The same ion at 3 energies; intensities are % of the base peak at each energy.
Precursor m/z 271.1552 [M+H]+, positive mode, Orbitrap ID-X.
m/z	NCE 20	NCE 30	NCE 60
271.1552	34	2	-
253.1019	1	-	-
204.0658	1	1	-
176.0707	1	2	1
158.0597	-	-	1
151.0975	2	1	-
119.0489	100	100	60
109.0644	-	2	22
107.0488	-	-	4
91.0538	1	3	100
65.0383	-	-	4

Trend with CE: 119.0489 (C8H7O+) dominant early, 91.0538 (C7H7+) dominant late.
What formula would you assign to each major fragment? 119.0489 C8H7O+; 91.0538 C7H7+. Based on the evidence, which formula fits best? C15H18N4O. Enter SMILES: c1cccc(C)c1C(=O)N1CCC(c2n[nH]c(C)n2)C1.
